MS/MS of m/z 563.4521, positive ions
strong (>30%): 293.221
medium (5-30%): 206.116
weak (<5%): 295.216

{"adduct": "[2M+Na]+", "formula": "C15H30N2O2", "fragments": "293.221 C15H30N2NaO2+, 206.116 C10H17NNaO2+", "groups": "alcohol; urea", "smiles": "N(CC)(C(=O)NCCCC1CCCCC1O)C(C)C", "instrument": "Bruker timsTOF Pro 2", "collision_energy": "60 eV", "ccs": "239.2"}
